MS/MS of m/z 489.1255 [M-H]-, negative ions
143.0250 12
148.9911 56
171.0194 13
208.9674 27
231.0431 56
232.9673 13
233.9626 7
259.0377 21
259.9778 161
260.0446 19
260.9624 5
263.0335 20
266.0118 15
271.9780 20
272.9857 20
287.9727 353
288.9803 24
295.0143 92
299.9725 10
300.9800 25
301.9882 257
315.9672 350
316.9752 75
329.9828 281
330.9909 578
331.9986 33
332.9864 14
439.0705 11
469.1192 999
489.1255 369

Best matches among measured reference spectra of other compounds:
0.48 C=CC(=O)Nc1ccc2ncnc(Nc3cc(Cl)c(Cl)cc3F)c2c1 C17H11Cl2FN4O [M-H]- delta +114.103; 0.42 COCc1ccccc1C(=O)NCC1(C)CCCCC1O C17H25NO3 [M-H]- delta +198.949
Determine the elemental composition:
C24H25Cl2FN4O2
Give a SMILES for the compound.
COc1cc2c(Nc3ccc(Cl)c(Cl)c3F)ncnc2cc1OCC1CC2CN(C)CC2C1
Exam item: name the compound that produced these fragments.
Tesevatinib
Instrument:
Orbitrap ID-X, MSn scans merged into one pseudo-MS2
Collision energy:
stepped or merged NCE 20/30/40/60
